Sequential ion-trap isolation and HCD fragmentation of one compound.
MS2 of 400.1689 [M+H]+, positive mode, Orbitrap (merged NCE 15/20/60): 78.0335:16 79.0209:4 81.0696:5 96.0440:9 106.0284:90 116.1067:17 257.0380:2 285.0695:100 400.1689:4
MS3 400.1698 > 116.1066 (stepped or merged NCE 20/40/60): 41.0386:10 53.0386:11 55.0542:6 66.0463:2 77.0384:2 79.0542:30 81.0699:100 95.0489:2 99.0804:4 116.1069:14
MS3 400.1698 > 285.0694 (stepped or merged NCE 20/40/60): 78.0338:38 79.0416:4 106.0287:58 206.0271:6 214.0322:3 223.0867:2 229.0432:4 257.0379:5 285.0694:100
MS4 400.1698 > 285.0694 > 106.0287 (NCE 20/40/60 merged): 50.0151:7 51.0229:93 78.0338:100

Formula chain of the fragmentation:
C21H26N3O3S+ -(C15H12N2O2S)-> C6H14NO+
C21H26N3O3S+ -(C6H13NO)-> C15H13N2O2S+ -(C9H9NOS)-> C6H4NO+
Formula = C21H25N3O3S
Smiles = O=C(Nc1sc2c(c1C(=O)NC1CCC(O)CC1)CCCC2)c1cccnc1
